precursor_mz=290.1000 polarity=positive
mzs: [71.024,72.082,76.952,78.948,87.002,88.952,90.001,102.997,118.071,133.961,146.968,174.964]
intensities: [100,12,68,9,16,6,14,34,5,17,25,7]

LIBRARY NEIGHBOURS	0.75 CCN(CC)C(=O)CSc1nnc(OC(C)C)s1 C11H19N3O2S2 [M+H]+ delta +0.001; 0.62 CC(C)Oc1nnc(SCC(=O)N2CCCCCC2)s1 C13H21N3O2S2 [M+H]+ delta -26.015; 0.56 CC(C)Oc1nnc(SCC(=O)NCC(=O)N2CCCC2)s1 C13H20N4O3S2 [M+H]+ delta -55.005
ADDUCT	[M+H]+
FORMULA	C11H19N3O2S2
FRAGMENTS	146.968 C3H3N2OS2+, 133.961 C2H2N2OS2+, 102.997 C2H3N2OS+
GROUPS	amide, thioether
SMILES	c1(OC(C)C)nnc(SCC(=O)NCC(C)C)s1
INSTRUMENT	Bruker timsTOF Pro 2
COLLISION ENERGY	60 eV
CCS	170.3
